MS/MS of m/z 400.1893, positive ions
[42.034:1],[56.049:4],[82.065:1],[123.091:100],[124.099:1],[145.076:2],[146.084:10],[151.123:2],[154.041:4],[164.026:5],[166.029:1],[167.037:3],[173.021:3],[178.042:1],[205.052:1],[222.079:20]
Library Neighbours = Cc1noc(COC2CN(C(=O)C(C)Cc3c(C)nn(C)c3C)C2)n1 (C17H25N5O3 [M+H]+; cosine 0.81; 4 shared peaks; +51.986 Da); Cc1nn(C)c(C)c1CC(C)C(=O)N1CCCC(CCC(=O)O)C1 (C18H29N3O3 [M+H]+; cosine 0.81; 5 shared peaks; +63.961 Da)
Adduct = [M+H]+
Neutral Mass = 399.1826
Formula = C21H26ClN5O
Precursor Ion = C21H27ClN5O+
Fragments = 222.079 C11H13ClN3+; 146.084 C9H10N2+; 123.091 C7H11N2+; 56.049 C3H6N+
Smiles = Cc1nn(-c2ccc(Cl)cc2)c(NC(=O)C(C)Cc2c(C)nn(C)c2C)c1C
Instrument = Orbitrap ID-X
Collision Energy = NCE 60
